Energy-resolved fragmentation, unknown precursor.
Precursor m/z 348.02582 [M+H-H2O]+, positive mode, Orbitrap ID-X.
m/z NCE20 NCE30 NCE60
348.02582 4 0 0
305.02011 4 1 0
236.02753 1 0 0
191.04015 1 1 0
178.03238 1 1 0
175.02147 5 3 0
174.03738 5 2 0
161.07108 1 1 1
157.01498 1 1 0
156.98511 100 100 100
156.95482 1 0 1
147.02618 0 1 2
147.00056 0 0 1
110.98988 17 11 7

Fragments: 156.98511 C7H3ClFO+
Formula: C17H13ClFNO3S
Smiles: O=C(NCC(O)c1ccc(-c2ccsc2)o1)c1c(F)cccc1Cl
